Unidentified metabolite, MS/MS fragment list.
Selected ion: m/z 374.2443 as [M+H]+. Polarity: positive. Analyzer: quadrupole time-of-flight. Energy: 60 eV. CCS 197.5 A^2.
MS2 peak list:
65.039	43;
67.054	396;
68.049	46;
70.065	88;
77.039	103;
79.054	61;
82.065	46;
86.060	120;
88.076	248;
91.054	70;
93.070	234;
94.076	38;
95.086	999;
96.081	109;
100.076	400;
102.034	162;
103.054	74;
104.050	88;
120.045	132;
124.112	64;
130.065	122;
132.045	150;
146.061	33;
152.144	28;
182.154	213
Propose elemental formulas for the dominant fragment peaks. 182.154 C11H20NO+; 132.045 C8H6NO+; 102.034 C7H4N+; 100.076 C5H10NO+; 95.086 C7H11+; 93.070 C7H9+; 88.076 C4H10NO+; 67.054 C5H7+. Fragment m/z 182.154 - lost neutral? C10H12N2O2. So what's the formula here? C21H31N3O3. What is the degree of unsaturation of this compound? 8. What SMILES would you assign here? N#Cc1ccc(OCC(O)CNCC2(N3CCOCC3)CCCCC2)cc1. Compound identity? 4-[2-hydroxy-3-({[1-(morpholin-4-yl)cyclohexyl]methyl}amino)propoxy]benzonitrile.
